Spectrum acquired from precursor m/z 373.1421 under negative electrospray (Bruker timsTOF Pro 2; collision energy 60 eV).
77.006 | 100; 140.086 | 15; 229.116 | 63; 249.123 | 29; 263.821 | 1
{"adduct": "[M+HCOO]-", "candidate_formulas": "C13H23F3N2O2S (+2.0 ppm), C11H20N8O2S (+2.8 ppm), C9H22FN6O4P (+4.5 ppm), C13H18F2N6O2 (-6.2 ppm), C12H29N2O2PS2 (+9.4 ppm); 48 CHNOPSFCl formulas within 10 ppm", "formula": "C13H23F3N2O2S", "fragments": "249.123 C11H19F2N2S-, 229.116 C11H15F2N2O-, 140.086 C8H11FN-, 77.006 C2H5OS-", "rdbe": "2", "smiles": "CC(CS(C)=O)NC(=O)N1CCC(C(F)(F)F)C(C)(C)C1"}
